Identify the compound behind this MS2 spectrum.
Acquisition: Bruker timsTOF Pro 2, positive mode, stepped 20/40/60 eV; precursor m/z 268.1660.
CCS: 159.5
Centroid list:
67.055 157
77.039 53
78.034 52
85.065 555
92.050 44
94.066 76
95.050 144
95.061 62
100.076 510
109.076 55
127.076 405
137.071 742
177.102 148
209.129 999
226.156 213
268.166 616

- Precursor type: [M+H]+
- Predicted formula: C13H21N3O3
- Tentative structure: n1c(C(C)(C)NC(C)=O)noc1C1(CCOC)CC1
